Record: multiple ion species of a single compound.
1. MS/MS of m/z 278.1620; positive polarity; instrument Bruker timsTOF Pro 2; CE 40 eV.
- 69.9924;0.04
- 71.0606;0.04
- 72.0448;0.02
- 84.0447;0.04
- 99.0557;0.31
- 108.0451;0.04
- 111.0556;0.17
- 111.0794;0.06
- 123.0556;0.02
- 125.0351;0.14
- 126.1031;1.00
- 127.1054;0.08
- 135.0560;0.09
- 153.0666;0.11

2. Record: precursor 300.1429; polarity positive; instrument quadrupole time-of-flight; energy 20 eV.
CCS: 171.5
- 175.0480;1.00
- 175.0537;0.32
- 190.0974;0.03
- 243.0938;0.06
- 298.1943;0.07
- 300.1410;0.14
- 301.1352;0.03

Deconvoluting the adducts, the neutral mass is 277.1547 from 278.1620 as [M+H]+; 277.1537 from 300.1429 as [M+Na]+.
Formula: C13H19N5O2
Fragments: from the [M+Na]+ precursor, 175.0480 C7H8N2NaO2+
Smiles: CCc1nc(CC)n(CCC(=O)Nc2cc(C)on2)n1
Name: 3-(3,5-diethyl-1H-1,2,4-triazol-1-yl)-N-(5-methyl-1,2-oxazol-3-yl)propanamide
